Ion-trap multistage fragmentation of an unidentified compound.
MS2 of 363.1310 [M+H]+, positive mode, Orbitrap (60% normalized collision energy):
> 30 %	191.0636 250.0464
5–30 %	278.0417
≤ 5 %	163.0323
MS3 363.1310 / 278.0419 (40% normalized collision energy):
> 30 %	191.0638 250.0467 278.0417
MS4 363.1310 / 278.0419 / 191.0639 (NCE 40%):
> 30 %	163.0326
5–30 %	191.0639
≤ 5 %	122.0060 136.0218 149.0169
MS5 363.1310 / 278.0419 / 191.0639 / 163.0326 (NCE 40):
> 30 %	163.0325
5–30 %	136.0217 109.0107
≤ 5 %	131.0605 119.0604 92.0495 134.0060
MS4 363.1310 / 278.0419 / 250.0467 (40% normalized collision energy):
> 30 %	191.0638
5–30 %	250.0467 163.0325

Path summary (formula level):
C17H23N4OS2+, minus C5H11N gives C12H12N3OS2+, minus C2HNOS gives C10H11N2S+, minus C2H4 gives C8H7N2S+
C17H23N4OS2+, minus C5H11N gives C12H12N3OS2+, minus CO gives C11H12N3S2+
FORMULA	C17H22N4OS2
SMILES	Nc1nc(SCC(=O)N2CCCCC2)nc2sc3c(c12)CCCC3
